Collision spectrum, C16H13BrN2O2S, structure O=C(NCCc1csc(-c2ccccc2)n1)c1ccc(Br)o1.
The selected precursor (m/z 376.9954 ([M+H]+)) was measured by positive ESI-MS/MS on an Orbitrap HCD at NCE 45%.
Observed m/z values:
| m/z | rel. int. |
|---|---|
| 188.052 | 100 |
| 85.010 | 72 |
| 172.923 | 12 |
| 231.059 | 5 |
| 176.053 | 3 |
| 104.049 | 3 |
| 44.979 | 2 |
